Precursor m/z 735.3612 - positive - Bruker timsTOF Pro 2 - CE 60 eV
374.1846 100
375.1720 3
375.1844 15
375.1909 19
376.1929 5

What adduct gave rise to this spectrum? [2M+Na]+
Neutral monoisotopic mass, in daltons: 356.1848
Predicted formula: C19H24N4O3
